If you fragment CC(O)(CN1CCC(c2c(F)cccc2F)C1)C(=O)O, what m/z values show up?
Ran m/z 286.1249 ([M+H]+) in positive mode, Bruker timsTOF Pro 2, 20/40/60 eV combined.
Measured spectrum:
# Ion m/z|intensity
86.061|4
127.036|69
139.036|3
147.061|2
167.067|20
168.067|3
196.094|100
240.120|9
286.126|95
